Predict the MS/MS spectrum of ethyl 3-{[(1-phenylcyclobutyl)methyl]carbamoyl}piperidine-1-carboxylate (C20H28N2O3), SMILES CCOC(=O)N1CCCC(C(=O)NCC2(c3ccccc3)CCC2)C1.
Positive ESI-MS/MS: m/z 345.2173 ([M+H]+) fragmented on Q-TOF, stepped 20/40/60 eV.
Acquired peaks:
- intense (>30%): 299.176 [C18H23N2O2+] 91.055 [C7H7+] 84.081 [C5H10N+]
- moderate (5-30%): 345.218 [C20H29N2O3+] 112.076 [C6H10NO+] 145.102 [C11H13+] 155.082 [C7H11N2O2+] 128.071 [C6H10NO2+] 156.102 [C8H14NO2+]
- faint (<5%): 67.054 [C5H7+] 221.129 [C12H17N2O2+] 112.113 [C7H14N+] 184.098 [C9H14NO3+] 117.070 [C9H9+] 127.087 [C6H11N2O+]
CCS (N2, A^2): 182.9
